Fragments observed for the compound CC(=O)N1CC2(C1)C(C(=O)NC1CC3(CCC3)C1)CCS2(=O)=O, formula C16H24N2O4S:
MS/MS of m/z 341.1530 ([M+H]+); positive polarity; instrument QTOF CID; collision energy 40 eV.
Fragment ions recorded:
strong (>30%): 95.0864 122.0605 123.0687
medium (5-30%): 93.0705 94.0772 95.0719 108.0452 110.0607 112.1138 124.0413 124.0662 124.0766 142.0314 149.0853 181.0981 233.1620
